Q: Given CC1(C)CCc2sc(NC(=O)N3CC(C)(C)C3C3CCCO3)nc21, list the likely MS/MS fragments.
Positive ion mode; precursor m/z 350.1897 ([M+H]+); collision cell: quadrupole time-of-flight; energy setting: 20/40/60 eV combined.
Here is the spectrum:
Major at m/z 156.139 [C9H18NO+],195.059 [C9H11N2OS+],350.191 [C18H28N3O2S+].
Moderate at m/z 138.996 [C5H3N2OS+],139.112 [C9H15O+],169.080 [C8H13N2S+],180.035 [C8H8N2OS+],224.086 [C10H14N3OS+].
Minor at m/z 71.050 [C4H7O+],97.065 [C6H9O+],109.102 [C8H13+],111.027,138.128 [C9H16N+],152.041 [C7H8N2S+],154.058,280.148 [C14H22N3OS+].
